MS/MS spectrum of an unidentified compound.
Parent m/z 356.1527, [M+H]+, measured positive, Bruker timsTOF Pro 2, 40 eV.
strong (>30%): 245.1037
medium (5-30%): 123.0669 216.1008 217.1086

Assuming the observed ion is [M+H]+, M is 356.1527 - 1.0073 = 355.1454 Da.
Mass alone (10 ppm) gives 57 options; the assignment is C18H18FN5O2, error +2.7 ppm, RDBE 12.
MS2 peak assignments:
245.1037 C12H13N4O2+, loss of C6H6FN
217.1086 C11H13N4O+, loss of C7H6FNO
216.1008 C13H14NO2+, loss of C5H5FN4
123.0669 C5H7N4+, loss of C13H12FNO2
Pieces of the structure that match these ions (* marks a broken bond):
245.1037 *Oc1ccc(Cc2cnc(N)nc2N)cc1OC
216.1008 *c1ccc(OCc2ccc(*)nc2)c(OC)c1
123.0669 *Cc1cnc(N)nc1N
On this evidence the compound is 5-({4-[(6-fluoropyridin-3-yl)methoxy]-3-methoxyphenyl}methyl)pyrimidine-2,4-diamine (C18H18FN5O2), SMILES COc1cc(Cc2cnc(N)nc2N)ccc1OCc1ccc(F)nc1.
